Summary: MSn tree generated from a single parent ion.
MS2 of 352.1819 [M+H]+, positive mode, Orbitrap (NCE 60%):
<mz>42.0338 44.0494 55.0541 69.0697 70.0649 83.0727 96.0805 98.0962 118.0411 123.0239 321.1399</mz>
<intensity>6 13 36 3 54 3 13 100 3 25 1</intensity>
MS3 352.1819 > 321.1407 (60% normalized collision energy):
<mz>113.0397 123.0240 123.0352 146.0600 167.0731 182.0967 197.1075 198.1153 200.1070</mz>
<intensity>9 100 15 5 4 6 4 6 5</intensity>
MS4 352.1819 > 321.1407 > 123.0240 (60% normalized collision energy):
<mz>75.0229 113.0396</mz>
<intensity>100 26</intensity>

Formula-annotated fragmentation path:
C21H23FN3O+ -(CH5N)-> C20H18FN2O+ -(C13H14N2)-> C7H4FO+
formula: C21H22FN3O
smiles: CN1CCC(c2c[nH]c3ccc(NC(=O)c4ccc(F)cc4)cc23)CC1
